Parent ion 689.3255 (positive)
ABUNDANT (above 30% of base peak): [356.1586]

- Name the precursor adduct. [2M+Na]+
- Neutral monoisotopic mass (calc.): 333.1689
- What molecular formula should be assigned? C17H23N3O4
- Product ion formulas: 356.1586 C17H23N3NaO4+
- MS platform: Bruker timsTOF Pro 2
- CE: 40 eV
- Collision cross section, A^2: 244.3
